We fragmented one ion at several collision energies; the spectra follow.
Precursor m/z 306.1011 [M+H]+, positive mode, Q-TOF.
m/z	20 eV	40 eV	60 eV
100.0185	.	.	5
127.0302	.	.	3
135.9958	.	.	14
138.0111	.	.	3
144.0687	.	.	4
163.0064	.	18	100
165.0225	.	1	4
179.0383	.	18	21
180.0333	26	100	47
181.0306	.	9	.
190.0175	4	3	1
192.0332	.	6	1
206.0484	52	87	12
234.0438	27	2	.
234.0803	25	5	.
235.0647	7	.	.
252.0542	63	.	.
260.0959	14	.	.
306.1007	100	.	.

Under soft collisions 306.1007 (C15H17ClN3O2+) leads; under hard collisions 163.0064 (C8H4ClN2+) leads.
Q: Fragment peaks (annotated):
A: 260.0959 C14H15ClN3+; 252.0542 C11H11ClN3O2+; 234.0803 C12H13ClN3+; 234.0438 C11H9ClN3O+; 206.0484 C10H9ClN3+; 180.0333 C8H7ClN3+; 163.0064 C8H4ClN2+
Q: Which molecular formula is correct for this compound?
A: C15H16ClN3O2
Q: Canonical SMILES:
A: CC(OCC1CC1)C(=O)Nc1ccc2cc(Cl)cnc2n1
